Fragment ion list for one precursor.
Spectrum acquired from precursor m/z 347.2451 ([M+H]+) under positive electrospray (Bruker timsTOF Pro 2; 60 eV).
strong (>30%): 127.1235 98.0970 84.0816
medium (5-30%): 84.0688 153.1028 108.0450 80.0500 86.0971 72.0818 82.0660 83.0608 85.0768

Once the [M+H]+ adduct is accounted for, M = 347.2451 - 1.0073 = 346.2378 Da.
Elemental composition C19H30N4O2 (+2.7 ppm, RDBE 7), picked from 16 formulas within 10 ppm.
Diagnostic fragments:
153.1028 C8H13N2O+, loss of C11H18N2O
127.1235 C7H15N2+, loss of C12H16N2O2
98.0970 C6H12N+, loss of C13H19N3O2
84.0816 C5H10N+, loss of C14H21N3O2; tetrahydropyridinium (piperidine type)
84.0688 C4H8N2+, loss of C15H23N2O2
Likely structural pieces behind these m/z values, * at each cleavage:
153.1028 *C(=O)N1CCN(C2CC2)CC1
127.1235 *N1CCN(C2CC2)CC1
84.0816 *N1CCCCC1
84.0688 *N1CCN(*)CC1
We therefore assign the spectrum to O=C(NCC(c1ccco1)N1CCCCC1)N1CCN(C2CC2)CC1, a compound of formula C19H30N4O2.
